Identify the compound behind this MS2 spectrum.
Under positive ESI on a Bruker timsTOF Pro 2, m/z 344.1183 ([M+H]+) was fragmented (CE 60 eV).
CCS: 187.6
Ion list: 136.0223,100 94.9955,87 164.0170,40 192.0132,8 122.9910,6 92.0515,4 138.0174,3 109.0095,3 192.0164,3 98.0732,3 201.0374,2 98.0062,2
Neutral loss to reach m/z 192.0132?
C7H12N4
Deduce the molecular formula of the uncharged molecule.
C16H17N5O2S
Number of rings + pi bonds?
11
Annotated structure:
c1oc(-c2csc(C)n2)cc1C(=O)N1CCn2c(CC)nnc2C1
